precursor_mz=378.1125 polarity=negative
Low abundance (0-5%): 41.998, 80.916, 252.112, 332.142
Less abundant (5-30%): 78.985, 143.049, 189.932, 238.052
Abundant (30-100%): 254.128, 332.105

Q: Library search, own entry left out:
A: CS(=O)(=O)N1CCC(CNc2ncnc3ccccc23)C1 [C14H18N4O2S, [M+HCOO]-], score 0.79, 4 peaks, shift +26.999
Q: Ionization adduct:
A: [M+HCOO]-
Q: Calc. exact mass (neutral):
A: 333.1147
Q: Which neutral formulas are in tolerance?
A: C15H21ClFNO4 (-0.1 ppm), C12H23F3NO2PS (+1.1 ppm), C16H19N3O3S (-1.2 ppm), C9H19N9OS2 (-3.3 ppm), C13H20FN3O4S (-4.7 ppm); 34 CHNOPSFCl formulas within 5 ppm
Q: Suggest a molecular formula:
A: C16H19N3O3S
Q: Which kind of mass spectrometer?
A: Orbitrap ID-X
Q: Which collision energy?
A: 15% (normalized)
